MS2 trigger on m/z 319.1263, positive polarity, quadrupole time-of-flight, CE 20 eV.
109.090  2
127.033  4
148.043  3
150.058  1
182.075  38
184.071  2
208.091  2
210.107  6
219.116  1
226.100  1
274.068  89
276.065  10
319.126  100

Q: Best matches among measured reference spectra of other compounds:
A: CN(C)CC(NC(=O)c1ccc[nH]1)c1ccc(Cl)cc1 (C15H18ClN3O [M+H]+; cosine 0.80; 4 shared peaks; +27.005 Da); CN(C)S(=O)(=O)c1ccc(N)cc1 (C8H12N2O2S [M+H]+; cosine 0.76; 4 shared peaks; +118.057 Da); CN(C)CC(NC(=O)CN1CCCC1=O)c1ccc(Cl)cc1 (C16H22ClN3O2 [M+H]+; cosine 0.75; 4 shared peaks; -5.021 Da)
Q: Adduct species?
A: [M+H]+
Q: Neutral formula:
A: C12H22N4O2S2
Q: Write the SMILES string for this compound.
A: C1CN(CCCS(=O)(=O)N(C)C)CCN1c1nccs1
